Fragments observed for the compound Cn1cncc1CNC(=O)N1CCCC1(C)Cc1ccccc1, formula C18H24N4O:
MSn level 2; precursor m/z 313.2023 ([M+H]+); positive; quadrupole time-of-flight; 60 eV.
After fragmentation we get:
BEGIN PEAKS
81.0454 -> I=2 C4H5N2+
83.0611 -> I=23 C4H7N2+
91.0551 -> I=8 C7H7+
95.0613 -> I=59 C5H7N2+
96.0689 -> I=44 C5H8N2+
138.0667 -> I=100 C6H8N3O+
END PEAKS
